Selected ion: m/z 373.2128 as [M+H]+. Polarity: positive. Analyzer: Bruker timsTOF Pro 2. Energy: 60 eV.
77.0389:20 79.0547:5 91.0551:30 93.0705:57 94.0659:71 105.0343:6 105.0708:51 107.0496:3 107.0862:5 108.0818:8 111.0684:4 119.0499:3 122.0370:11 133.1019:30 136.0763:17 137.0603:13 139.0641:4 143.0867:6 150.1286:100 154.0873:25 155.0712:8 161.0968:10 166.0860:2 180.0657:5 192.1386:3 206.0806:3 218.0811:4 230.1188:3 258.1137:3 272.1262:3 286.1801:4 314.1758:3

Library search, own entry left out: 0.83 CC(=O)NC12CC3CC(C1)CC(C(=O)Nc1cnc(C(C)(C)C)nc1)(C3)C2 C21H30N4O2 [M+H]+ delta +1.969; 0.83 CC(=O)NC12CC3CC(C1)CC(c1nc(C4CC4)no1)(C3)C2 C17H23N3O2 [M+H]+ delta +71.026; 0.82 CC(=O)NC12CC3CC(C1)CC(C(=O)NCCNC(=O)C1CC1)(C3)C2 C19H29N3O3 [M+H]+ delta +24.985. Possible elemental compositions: C21H28N2O4 (+1.7 ppm), C15H29N6O3P (+4.4 ppm), C13H33ClN6O2S (-5.1 ppm), C11H30Cl2N10 (+6.3 ppm); 56 CHNOPSFCl formulas within 10 ppm. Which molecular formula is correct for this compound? C21H28N2O4. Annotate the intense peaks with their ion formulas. 150.1286 C10H16N+, 133.1019 C10H13+, 94.0659 C6H8N+, 93.0705 C7H9+, 91.0551 C7H7+. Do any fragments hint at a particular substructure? 77.0389 = phenyl. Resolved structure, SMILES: COc1cc(NC(=O)C23CC4CC(CC(NC(C)=O)(C4)C2)C3)cc(OC)c1. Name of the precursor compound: N-(3,5-dimethoxyphenyl)-3-acetamidoadamantane-1-carboxamide.
